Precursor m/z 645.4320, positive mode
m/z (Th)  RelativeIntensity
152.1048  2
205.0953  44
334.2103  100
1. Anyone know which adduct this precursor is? [2M+Na]+
2. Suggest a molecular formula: C16H29N3O3
3. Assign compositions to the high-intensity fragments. 334.2103 C16H29N3NaO3+; 205.0953 C9H14N2NaO2+
4. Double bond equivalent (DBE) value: 4
5. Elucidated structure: CCOCC1CCN(C(=O)NC2CCCCC2C(=O)NC)C1
6. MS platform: Bruker timsTOF Pro 2
7. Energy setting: 60 eV
8. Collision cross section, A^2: 265.3
